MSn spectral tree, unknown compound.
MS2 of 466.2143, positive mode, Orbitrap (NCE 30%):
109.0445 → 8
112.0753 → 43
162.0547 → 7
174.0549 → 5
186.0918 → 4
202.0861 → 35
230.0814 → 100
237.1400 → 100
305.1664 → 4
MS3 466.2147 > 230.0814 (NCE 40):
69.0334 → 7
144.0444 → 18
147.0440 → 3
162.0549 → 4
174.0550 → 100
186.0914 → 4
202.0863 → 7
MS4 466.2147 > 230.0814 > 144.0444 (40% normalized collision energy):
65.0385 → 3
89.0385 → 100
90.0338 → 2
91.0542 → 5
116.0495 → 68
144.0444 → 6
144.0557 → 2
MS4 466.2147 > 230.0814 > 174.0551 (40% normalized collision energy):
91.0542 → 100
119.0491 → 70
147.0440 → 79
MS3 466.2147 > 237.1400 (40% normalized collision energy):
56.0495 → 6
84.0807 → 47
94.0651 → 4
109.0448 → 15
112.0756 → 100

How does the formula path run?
C26H29FN3O4+ -(C13H17FN2O)-> C13H12NO3+ -(C4H6O2)-> C9H6NO+
C26H29FN3O4+ -(C13H17FN2O)-> C13H12NO3+ -(C3H4O)-> C10H8NO2+
C26H29FN3O4+ -(C13H11NO3)-> C13H18FN2O+
adduct: [M+H]+
formula: C26H28FN3O4
smiles: C(NC(=O)C1CCN(C(=O)CCCN2C(=O)c3ccc(C)cc3C2=O)CC1)c1ccc(F)cc1
